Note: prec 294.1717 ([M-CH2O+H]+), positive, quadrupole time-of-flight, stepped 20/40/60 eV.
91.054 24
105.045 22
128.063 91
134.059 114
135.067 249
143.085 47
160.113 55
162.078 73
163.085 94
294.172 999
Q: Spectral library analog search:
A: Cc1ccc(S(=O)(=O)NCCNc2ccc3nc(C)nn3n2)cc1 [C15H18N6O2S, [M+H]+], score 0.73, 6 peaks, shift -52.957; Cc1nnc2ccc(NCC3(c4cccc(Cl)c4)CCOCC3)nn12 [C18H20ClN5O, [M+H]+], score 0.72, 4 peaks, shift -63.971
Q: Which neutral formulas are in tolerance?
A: C10H23ClFN9 (+0.3 ppm), C18H21N5O (+1.2 ppm), C16H26N3O2P (-3.9 ppm), C15H25N5OS (-9.3 ppm); 22 CHNOPSFCl formulas within 10 ppm
Q: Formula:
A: C18H21N5O
Q: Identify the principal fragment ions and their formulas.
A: 163.085 C7H9N5+, 135.067 C6H7N4+, 134.059 C6H6N4+
Q: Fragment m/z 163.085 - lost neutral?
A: C10H11
Q: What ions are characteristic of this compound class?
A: 91.054 = benzyl/tropylium
Q: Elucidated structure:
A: COc1cccc(C2CC(C)CN2c2ccc3nc(C)nn3n2)c1
